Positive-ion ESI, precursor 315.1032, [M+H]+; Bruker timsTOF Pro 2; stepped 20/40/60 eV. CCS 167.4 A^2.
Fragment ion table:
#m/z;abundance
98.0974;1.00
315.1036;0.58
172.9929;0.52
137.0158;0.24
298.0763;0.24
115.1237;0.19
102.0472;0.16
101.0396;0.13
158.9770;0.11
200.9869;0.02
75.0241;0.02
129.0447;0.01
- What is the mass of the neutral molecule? 314.0953
- Formula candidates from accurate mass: C9H9F3N10 (-1.4 ppm), C15H20Cl2N2O (+2.1 ppm), C16H12F2N4O (-6.3 ppm), C15H15N4O2P (+8.5 ppm), C12H20ClFO6 (+8.5 ppm); 63 CHNOPSFCl formulas within 10 ppm
- What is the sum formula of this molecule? C15H20Cl2N2O
- Neutral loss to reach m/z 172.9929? C7H14N2O
- Proposed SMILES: CC1CC(N)CCN1C(=O)CCc1cccc(Cl)c1Cl
